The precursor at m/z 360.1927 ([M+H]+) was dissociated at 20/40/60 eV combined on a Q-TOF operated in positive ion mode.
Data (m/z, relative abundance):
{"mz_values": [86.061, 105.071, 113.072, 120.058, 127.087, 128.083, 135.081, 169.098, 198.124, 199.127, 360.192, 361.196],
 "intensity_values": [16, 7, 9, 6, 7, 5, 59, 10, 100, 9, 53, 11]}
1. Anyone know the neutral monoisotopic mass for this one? 359.1845
2. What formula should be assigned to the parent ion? C19H26N3O4+
3. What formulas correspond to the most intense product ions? 198.124 C9H16N3O2+; 169.098 C8H13N2O2+; 135.081 C9H11O+; 113.072 C5H9N2O+; 86.061 C4H8NO+
4. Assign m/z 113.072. C5H9N2O+
5. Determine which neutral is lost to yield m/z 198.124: C10H10O2
6. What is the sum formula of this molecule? C19H25N3O4
7. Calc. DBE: 9
8. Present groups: amide; methoxy; benzene ring; morpholine
9. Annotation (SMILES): n1nc(C2CN(C(=O)Cc3ccc(C)c(OC)c3)CCO2)oc1C(C)C
